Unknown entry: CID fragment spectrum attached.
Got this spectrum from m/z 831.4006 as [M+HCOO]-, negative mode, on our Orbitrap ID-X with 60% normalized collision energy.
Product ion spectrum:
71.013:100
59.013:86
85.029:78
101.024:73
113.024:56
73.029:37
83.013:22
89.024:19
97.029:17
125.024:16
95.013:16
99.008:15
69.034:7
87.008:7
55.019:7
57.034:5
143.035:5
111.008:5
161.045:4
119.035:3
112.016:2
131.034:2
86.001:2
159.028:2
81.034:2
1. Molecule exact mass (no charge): 786.4038
2. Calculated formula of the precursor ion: C40H63O18-
3. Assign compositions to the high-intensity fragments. 85.029 C4H5O2-, 71.013 C3H3O2-, 59.013 C2H3O2-
4. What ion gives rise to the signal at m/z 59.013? C2H3O2-
5. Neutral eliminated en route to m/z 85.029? C36H58O16
6. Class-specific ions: 113.024 = hexuronic-acid or hexose ring fragment, 59.013 = acetate or sugar cross-ring ion
7. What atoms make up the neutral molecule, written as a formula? C39H62O16
8. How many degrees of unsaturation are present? 9
9. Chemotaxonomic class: Steroids and steroid derivatives / Steroidal glycosides
10. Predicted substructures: ketone, alcohol, glycoside, steroid-type tetracycle
11. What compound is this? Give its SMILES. CC(=O)C1=CCC2C3CCC4CC(OC5OC(CO)C(OC6OC(C)C(O)C(O)C6O)C(O)C5OC5OC(CO)C(O)C(O)C5O)CCC4(C)C3CCC12C
